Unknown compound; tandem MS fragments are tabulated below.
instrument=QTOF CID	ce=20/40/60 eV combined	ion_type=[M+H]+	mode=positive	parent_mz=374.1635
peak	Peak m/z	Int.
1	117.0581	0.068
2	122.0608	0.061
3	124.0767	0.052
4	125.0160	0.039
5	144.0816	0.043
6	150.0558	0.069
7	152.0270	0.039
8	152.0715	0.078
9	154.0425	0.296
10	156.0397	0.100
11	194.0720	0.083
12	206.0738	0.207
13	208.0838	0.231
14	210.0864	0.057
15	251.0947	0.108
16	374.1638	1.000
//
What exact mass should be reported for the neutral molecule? 373.1557. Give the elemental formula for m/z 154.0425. C8H9ClN+. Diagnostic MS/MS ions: 125.0160 = chlorobenzyl. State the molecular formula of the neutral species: C20H24ClN3O2. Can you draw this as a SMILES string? c12c(C(=O)NCC3CCN(c4cc(Cl)ccc4C)C3)noc1CCCC2.
